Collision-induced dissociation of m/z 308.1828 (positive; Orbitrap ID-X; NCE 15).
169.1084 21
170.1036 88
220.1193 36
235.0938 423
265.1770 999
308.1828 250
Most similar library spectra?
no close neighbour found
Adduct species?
[M+H]+
Neutral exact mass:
307.1757
Which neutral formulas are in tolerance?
C13H21N7O2 (-0.5 ppm), C13H29N3OS2 (+1.0 ppm), C18H23F2NO (+2.5 ppm), C18H26FNS (-4.8 ppm); 8 CHNOPSFCl formulas within 5 ppm
What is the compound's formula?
C13H21N7O2
Assigned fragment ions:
265.1770 C12H21N6O+, 235.0938 C9H11N6O2+, 220.1193 C10H14N5O+, 170.1036 C6H12N5O+
Propose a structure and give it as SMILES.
CCN(CC)C(=O)CN(C#N)c1nc(OC)nc(N(C)C)n1
